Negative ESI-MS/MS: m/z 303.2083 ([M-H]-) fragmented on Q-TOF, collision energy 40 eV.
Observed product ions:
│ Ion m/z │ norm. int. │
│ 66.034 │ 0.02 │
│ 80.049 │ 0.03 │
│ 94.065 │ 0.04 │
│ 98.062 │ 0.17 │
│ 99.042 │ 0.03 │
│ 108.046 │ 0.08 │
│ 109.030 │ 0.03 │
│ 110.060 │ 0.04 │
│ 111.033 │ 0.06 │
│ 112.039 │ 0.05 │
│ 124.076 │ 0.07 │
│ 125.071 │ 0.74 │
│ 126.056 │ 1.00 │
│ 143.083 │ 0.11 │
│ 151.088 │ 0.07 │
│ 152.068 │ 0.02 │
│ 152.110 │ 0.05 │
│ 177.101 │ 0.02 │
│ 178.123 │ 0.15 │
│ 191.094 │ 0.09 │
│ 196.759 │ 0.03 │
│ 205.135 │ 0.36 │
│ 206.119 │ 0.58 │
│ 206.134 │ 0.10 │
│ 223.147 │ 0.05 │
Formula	C18H28N2O2
Smiles	CC(C(=O)NC1C=CCCC1)C(C)C(=O)NC1C=CCCC1
